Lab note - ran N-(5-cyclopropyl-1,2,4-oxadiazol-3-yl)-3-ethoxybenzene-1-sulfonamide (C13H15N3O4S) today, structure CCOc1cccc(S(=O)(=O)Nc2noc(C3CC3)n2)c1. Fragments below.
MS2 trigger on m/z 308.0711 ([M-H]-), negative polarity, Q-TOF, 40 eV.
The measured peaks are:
#mass/charge;I(rel);ion
63.9633;0.030;O2S-
92.0269;0.175;C4H2N3-
93.0348;0.026;C6H5O-
108.0214;0.021;C4H2N3O-
121.0662;0.821;C8H9O-
137.0608;0.138;
185.0280;1.000;C8H9O3S-
195.9955;0.264;
225.0342;0.117;
